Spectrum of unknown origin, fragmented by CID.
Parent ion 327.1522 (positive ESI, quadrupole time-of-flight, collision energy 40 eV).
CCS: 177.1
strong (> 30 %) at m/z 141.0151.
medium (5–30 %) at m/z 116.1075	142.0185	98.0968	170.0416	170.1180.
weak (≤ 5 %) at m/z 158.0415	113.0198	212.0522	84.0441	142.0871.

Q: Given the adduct [M+H]+, what is the neutral mass? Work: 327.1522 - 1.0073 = 326.1449 Da.
Elemental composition C16H20F2N2O3 (+2.2 ppm, RDBE 7), picked from 42 formulas within 10 ppm.
Can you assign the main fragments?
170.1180 C9H16NO2+, loss of C7H5F2NO
170.0416 C8H6F2NO+, loss of C8H15NO2
158.0415 C7H6F2NO+, loss of C9H15NO2
141.0151 C7H3F2O+, loss of C9H18N2O2
116.1075 C6H14NO+, loss of C10H7F2NO2
98.0968 C6H12N+, loss of C10H9F2NO3
Annotation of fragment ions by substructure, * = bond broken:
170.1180 *CCC(=O)N1CC(C)OC(C)C1
170.0416 *CNC(=O)c1ccc(F)cc1F
158.0415 *NC(=O)c1ccc(F)cc1F
141.0151 *C(=O)c1ccc(F)cc1F
Here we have N-[3-(2,6-dimethylmorpholin-4-yl)-3-oxopropyl]-2,4-difluorobenzamide, C16H20F2N2O3, whose SMILES is CC1CN(C(=O)CCNC(=O)c2ccc(F)cc2F)CC(C)O1.
